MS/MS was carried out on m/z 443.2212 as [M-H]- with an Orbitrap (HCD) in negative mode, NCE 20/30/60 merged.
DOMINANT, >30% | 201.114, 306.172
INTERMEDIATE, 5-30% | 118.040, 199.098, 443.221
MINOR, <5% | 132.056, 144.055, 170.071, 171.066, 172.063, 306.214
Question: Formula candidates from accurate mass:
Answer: C20H38ClFO7 (-1.2 ppm), C23H33N4O3P (-1.2 ppm), C25H28N6O2 (+2.5 ppm), C21H42ClFO2S2 (-3.2 ppm), C24H38ClFO2S (+4.4 ppm); 65 CHNOPSFCl formulas within 5 ppm
Question: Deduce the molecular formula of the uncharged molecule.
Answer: C25H28N6O2
Question: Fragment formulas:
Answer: 306.172 C18H20N5-, 201.114 C11H13N4-, 199.098 C11H11N4-, 118.040 C6H4N3-
Question: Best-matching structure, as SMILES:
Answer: Cc1noc(C)c1CC(=O)N1CCCC2(C1)Nc1cccnc1N=C2NCc1ccccc1
